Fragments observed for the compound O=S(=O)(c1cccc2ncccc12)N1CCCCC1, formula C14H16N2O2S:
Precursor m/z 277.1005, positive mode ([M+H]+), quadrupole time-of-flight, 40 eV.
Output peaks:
ions = [
    (84.0811,18,"C5H10N+"),
    (102.0473,3),
    (103.0548,4),
    (128.0502,3,"C9H6N+"),
    (129.0583,100,"C9H7N+"),
    (145.0530,3),
    (146.0612,10),
    (194.0275,5,"C9H8NO2S+"),
    (277.0996,3,"C14H17N2O2S+")
]
Collision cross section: 162.1
